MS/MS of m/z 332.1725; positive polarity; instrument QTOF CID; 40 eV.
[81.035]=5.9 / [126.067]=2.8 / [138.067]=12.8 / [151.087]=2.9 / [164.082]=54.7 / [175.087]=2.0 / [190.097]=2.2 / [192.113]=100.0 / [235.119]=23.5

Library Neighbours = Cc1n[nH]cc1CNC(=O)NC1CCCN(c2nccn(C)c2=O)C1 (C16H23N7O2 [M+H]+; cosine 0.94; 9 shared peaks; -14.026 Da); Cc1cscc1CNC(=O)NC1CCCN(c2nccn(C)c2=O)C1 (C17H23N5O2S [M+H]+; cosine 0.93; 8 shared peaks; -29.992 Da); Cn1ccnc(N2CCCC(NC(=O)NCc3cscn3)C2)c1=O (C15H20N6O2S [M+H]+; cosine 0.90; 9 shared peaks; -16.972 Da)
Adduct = [M+H]+
Formula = C16H21N5O3
Fragments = 235.119 C11H15N4O2+, 192.113 C10H14N3O+, 164.082 C8H10N3O+, 138.067 C6H8N3O+, 81.035 C5H5O+
Smiles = Cn1ccnc(N2CCCC(NC(=O)NCc3ccoc3)C2)c1=O
